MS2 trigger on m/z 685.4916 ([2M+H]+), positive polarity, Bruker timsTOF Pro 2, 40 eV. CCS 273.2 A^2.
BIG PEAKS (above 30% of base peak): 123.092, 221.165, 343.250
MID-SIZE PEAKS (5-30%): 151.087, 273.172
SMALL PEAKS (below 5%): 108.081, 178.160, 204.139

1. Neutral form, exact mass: 342.2420
2. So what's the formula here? C20H30N4O
3. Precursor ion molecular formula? C40H61N8O2+
4. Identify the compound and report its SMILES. Cc1c(NC(C)C(C)C)cccc1C(=O)NC(C)(C)c1cnn(C)c1
5. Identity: 2-methyl-N-[2-(1-methyl-1H-pyrazol-4-yl)propan-2-yl]-3-[(3-methylbutan-2-yl)amino]benzamide
